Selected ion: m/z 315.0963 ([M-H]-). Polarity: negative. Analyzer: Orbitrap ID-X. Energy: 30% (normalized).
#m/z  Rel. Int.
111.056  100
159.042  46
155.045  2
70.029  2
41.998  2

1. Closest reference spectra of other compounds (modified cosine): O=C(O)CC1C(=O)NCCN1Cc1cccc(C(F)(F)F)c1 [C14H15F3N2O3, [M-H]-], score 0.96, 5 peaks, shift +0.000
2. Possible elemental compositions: C14H15F3N2O3 (+0.3 ppm), C16H19ClF2O2 (-1.9 ppm), C9H19ClF2N6S (-4.0 ppm), C11H17ClN6O3 (-4.7 ppm); 31 CHNOPSFCl formulas within 5 ppm
3. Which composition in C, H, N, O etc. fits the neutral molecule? C14H15F3N2O3
4. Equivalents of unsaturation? 7
5. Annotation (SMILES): O=C(O)CC1C(=O)NCCN1Cc1ccccc1C(F)(F)F
6. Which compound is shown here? {3-oxo-1-[2-(trifluoromethyl)benzyl]piperazin-2-yl}acetic acid
